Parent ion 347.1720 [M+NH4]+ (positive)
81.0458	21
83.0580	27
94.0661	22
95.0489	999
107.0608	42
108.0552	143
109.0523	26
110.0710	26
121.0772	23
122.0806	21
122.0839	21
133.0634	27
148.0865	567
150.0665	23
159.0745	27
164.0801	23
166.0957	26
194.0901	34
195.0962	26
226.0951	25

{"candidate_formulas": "C10H16F5N7 (-1.7 ppm), C17H19N3O4 (+1.9 ppm), C9H24ClN7O2S (-5.8 ppm), C13H25ClFNO5 (-7.2 ppm), C16H22F2NO2P (+7.8 ppm); 46 CHNOPSFCl formulas within 10 ppm", "formula": "C17H19N3O4", "fragments": "148.0865 C8H10N3+, 107.0608 C6H7N2+, 95.0489 C6H7O+", "groups": "amide, benzene ring, imidazole", "smiles": "Cn1ccnc1C1OCCC1CNC(=O)c1ccc2c(c1)OCO2", "instrument": "Bruker timsTOF Pro 2", "collision_energy": "60 eV", "ccs": "180.5"}
